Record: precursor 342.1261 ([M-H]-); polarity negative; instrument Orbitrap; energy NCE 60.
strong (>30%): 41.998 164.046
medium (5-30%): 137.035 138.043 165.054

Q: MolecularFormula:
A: C18H18FN3O3
Q: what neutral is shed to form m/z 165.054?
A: C11H10FO
Q: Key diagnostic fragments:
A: 41.998 = cyanate
Q: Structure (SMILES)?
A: O=C(C(c1ccc(F)cc1)C1CC1)N1CCc2c([nH]c(=O)[nH]c2=O)C1
